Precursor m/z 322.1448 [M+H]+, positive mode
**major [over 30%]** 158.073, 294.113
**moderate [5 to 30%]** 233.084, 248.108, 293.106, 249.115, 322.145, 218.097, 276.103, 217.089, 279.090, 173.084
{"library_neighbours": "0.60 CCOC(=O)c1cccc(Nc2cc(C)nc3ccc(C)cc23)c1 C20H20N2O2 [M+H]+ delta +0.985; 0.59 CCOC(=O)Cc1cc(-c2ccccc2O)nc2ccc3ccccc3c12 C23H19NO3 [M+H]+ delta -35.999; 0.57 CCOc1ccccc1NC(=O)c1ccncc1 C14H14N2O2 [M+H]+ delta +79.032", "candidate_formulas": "C8H22F2N5O4P (-0.7 ppm), C20H19NO3 (+3.2 ppm), C12H24ClN5OS (-4.6 ppm); 21 CHNOPSFCl formulas within 5 ppm", "formula": "C20H19NO3", "fragments": "294.113 C18H16NO3+, 293.106 C18H15NO3+, 276.103 C18H14NO2+, 249.115 C17H15NO+, 248.108 C17H14NO+, 233.084 C16H11NO+, 218.097 C16H12N+, 158.073 C11H10O+", "smiles": "CCOC(=O)c1cccc(Nc2cc(OC)cc3ccccc23)c1", "name": "CDC25B-IN-1", "instrument": "Orbitrap ID-X", "collision_energy": "NCE 45%"}
